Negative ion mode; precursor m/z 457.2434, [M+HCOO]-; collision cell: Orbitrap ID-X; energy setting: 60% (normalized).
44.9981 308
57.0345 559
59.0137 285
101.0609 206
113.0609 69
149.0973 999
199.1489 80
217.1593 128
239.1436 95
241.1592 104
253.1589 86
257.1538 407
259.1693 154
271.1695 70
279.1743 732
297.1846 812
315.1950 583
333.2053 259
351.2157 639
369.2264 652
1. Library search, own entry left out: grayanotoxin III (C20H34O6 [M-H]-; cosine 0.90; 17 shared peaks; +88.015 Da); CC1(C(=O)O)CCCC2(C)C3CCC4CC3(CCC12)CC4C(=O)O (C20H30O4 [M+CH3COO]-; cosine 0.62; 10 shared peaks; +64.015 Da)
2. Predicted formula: C22H36O7
3. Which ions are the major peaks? 369.2264 C20H33O6-; 297.1846 C20H25O2-; 149.0973 C10H13O-
4. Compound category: Diterpenoids
5. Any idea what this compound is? Grayanotoxin i
6. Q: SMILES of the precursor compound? CC(=O)OC1C2CCC3C(C)(O)C4CC(O)C(C)(C)C4(O)C(O)CC13CC2(C)O
7. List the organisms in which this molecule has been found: Eubotryoides grayana, Rhododendron luteum, Rhododendron decorum, Pieris japonica and 13 more
